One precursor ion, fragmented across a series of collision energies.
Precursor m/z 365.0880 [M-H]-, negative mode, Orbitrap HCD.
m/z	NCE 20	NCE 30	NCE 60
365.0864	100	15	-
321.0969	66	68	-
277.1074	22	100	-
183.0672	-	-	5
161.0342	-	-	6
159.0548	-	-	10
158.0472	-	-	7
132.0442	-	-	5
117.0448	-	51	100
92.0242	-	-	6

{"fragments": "321.0969 C17H13N4O3-; 277.1074 C16H13N4O-", "formula": "C18H14N4O5", "smiles": "c1cnc(Nc2ccc(C(=O)O)cc2)nc1Nc1ccc(O)c(C(=O)O)c1"}
